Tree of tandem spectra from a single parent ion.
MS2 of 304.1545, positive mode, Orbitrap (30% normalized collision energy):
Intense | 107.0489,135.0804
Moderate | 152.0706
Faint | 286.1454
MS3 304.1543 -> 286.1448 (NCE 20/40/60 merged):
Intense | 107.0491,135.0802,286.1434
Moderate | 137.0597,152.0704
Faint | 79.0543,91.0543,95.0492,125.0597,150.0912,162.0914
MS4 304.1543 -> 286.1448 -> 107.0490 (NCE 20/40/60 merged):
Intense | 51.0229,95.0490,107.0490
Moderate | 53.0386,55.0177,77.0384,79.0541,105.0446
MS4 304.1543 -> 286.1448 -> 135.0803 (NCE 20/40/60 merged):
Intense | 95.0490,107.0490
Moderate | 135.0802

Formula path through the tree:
C17H22NO4+ -(H2O)-> C17H20NO3+ -(C10H13NO2)-> C7H7O+
C17H22NO4+ -(H2O)-> C17H20NO3+ -(C8H9NO2)-> C9H11O+
Adduct	[M+H]+
Formula	C17H21NO4
Smiles	c1cc(O)ccc1CC(C)NCC(O)c1cc(O)cc(O)c1
Name	fenoterol
